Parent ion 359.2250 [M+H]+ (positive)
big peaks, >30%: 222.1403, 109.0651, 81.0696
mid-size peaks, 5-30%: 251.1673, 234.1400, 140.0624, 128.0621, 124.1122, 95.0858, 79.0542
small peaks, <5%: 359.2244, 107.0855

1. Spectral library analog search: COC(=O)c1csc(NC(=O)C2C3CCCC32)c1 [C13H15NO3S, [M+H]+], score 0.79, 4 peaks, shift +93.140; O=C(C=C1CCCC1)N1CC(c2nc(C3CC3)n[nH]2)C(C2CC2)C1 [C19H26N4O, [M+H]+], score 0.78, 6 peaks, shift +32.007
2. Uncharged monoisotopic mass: 358.2169
3. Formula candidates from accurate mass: C20H27FN4O (+2.3 ppm), C15H27F5N4 (+6.0 ppm), C19H31FO5 (+6.1 ppm); 34 CHNOPSFCl formulas within 10 ppm
4. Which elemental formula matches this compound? C20H27FN4O
5. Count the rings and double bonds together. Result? 9
6. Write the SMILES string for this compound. C(=O)(C1C2CCCC21)N1CCC2(CCCN2c2ncnc(C)c2F)CC1
7. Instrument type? Bruker timsTOF Pro 2
8. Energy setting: 40 eV
9. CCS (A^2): 190.0
